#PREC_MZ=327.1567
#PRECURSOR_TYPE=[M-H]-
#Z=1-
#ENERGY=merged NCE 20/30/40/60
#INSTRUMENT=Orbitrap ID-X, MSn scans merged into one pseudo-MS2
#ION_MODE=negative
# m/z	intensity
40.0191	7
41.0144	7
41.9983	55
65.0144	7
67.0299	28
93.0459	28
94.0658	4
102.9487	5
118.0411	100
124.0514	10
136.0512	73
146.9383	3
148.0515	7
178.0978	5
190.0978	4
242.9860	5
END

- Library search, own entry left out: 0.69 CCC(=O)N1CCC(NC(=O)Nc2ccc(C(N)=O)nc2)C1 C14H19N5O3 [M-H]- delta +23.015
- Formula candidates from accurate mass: C13H24ClF3N4 (-0.6 ppm), C16H28N2OS2 (-1.0 ppm), C16H20N6O2 (-2.4 ppm), C13H29O7P (-3.4 ppm), C24H21F (+3.8 ppm); 23 CHNOPSFCl formulas within 5 ppm
- Anyone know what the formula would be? C16H20N6O2
- Precursor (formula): C16H19N6O2-
- Canonical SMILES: CNC(=O)c1ccn(C2CCCN(c3ccncc3C(N)=O)C2)n1
